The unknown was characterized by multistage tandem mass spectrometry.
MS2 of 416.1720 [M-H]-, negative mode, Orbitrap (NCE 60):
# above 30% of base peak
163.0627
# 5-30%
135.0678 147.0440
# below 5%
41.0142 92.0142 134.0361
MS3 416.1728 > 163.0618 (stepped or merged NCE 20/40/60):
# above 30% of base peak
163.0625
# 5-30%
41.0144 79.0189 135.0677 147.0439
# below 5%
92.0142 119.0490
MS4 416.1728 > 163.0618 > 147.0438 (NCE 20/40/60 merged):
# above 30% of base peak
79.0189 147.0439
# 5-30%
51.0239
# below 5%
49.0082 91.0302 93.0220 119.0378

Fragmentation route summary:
C23H22N5O3- -(C16H15NO2)-> C7H7N4O- -(H2N)-> C7H5N3O-
FORMULA: C23H23N5O3
SMILES: o1cccc1-c1n[nH]c(CNC(=O)NC(c2ccc(C)cc2)c2ccc(OC)cc2)n1
